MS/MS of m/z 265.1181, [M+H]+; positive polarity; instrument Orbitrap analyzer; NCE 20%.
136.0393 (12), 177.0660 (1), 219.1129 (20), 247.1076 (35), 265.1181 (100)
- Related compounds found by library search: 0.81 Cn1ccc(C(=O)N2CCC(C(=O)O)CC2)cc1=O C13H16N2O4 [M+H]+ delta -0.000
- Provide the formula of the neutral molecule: C13H16N2O4
- Compound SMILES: Cn1ccc(C(=O)N2CCCC(C(=O)O)C2)cc1=O
